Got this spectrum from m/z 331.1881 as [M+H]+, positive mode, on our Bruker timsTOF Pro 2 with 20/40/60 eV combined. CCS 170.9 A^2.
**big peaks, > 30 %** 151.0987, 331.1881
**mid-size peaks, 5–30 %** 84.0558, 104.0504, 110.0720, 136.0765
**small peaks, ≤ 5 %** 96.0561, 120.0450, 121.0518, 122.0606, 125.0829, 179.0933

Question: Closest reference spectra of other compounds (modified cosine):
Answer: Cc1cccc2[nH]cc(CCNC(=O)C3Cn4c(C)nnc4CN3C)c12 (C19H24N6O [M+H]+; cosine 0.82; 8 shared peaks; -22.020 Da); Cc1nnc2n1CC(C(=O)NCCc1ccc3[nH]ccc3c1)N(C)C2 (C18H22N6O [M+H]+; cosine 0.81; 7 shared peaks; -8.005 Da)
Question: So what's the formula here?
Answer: C16H22N6O2
Question: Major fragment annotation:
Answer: 151.0987 C7H11N4+, 136.0765 C8H10NO+, 110.0720 C5H8N3+, 104.0504 C7H6N+, 84.0558 C3H6N3+
Question: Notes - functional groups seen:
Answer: amide, methoxy, tertiary amine, pyridine
Question: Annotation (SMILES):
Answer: COc1ncccc1CCNC(=O)C1Cn2c(C)nnc2CN1C
Question: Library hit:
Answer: N-[2-(2-methoxypyridin-3-yl)ethyl]-3,7-dimethyl-5H,6H,7H,8H-[1,2,4]triazolo[4,3-a]pyrazine-6-carboxamide
